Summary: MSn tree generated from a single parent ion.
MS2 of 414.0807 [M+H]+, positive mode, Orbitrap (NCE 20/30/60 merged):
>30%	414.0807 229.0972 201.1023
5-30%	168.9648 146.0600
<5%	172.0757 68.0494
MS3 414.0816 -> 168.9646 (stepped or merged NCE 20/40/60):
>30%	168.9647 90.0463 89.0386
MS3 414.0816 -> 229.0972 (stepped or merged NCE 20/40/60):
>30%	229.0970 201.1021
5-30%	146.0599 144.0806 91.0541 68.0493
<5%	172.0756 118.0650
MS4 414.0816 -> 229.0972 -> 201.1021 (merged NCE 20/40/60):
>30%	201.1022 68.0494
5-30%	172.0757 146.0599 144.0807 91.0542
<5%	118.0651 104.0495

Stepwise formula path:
C20H21BrN3O2+ -(C13H15N3O2)-> C7H6Br+
C20H21BrN3O2+ -(C7H8BrN)-> C13H13N2O2+ -(CO)-> C12H13N2O+
1. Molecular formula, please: C20H20BrN3O2
2. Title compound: N-[(4-BROMOPHENYL)METHYL]-3-(3,8-DIMETHYL-4-OXO-3,4-DIHYDROQUINAZOLIN-2-YL)PROPANAMIDE
3. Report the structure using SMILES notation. Cc1cccc2c(=O)n(C)c(CCC(=O)NCc3ccc(Br)cc3)nc12
